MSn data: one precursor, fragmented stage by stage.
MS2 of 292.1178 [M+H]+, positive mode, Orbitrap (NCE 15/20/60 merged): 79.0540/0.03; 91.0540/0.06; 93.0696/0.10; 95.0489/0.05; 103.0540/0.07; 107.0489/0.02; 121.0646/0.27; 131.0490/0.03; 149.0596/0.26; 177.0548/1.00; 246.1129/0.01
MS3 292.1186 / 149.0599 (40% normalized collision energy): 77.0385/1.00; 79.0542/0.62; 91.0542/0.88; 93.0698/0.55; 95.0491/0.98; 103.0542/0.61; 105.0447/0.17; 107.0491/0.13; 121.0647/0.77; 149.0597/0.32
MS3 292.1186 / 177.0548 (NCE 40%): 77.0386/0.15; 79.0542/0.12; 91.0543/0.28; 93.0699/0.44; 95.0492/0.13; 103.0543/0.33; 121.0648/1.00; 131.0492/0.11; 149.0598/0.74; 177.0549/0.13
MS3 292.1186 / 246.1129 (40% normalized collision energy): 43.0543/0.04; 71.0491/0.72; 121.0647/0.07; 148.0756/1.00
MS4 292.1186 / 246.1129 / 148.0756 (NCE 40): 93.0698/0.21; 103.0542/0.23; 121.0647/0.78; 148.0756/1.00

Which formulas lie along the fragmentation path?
C15H18NO5+, minus C6H9NO3 gives C9H9O2+
C15H18NO5+, minus C5H9NO2 gives C10H9O3+
C15H18NO5+, minus CH2O2 gives C14H16NO3+, minus C5H6O2 gives C9H10NO+
1. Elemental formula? C15H17NO5
2. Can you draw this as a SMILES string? O=C(NC(C(=O)O)c1ccc2c(c1)CCO2)C1CCCO1
